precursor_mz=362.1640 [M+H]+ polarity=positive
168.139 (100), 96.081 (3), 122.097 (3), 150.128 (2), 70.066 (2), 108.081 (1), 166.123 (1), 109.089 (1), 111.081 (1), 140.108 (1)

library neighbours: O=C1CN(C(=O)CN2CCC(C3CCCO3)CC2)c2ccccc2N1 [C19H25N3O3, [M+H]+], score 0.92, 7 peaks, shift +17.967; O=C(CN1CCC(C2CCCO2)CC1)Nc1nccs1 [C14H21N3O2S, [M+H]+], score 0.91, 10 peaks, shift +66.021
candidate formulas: C10H26ClFN7O2P (+2.5 ppm), C17H20F5N3 (-2.8 ppm), C19H24ClN3O2 (+2.8 ppm), C14H29F2NO3S2 (+2.9 ppm); 68 CHNOPSFCl formulas within 10 ppm
formula: C19H24ClN3O2
fragments: 168.139 C10H18NO+
groups: amide, tertiary amine, nitrile, benzene ring, piperidine, aryl chloride
smiles: N#Cc1ccc(NC(=O)CCN2CCC(C3CCCO3)CC2)cc1Cl
name: N-(3-chloro-4-cyanophenyl)-3-[4-(oxolan-2-yl)piperidin-1-yl]propanamide
instrument: Bruker timsTOF Pro 2
collision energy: 40 eV
ccs: 195.2
